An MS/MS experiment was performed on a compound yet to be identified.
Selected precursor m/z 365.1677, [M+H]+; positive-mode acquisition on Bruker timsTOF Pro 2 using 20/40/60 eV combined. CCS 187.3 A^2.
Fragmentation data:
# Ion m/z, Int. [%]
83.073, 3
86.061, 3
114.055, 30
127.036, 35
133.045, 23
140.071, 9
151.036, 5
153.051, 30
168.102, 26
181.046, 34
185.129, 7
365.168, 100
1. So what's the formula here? C19H22F2N2O3
2. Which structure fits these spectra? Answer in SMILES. O=C(NC1CCN(C2CCOC2=O)CC1)C1CC1c1c(F)cccc1F
